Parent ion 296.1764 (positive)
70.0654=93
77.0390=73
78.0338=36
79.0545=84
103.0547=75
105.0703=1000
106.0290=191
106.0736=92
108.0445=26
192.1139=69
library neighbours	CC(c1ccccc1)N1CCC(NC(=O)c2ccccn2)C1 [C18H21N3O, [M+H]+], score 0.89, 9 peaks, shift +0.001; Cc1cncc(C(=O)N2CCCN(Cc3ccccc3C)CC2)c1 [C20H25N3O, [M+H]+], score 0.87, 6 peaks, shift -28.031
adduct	[M+H]+
neutral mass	295.1685
candidate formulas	C10H23ClFN7 (+1.3 ppm), C18H21N3O (+2.2 ppm), C10H25N5O3S (+4.4 ppm), C13H21F4N3 (+6.7 ppm); 15 CHNOPSFCl formulas within 10 ppm
formula	C18H21N3O
precursor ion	C18H22N3O+
fragments	106.0290 C6H4NO+, 105.0703 C8H9+, 103.0547 C8H7+, 79.0545 C6H7+, 70.0654 C4H8N+
diagnostic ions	77.0390 = phenyl, 70.0654 = pyrrolinium (proline/pyrrolidine immonium)
groups	amide, tertiary amine, benzene ring, pyridine, pyrrolidine
smiles	CC(c1ccccc1)N1CCC(NC(=O)c2cccnc2)C1
instrument	Bruker timsTOF Pro 2
collision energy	40 eV
ccs	172.4
